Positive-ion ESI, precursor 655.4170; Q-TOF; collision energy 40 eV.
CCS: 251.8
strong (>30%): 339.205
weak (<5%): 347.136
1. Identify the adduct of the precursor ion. [2M+Na]+
2. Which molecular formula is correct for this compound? C19H28N2O2
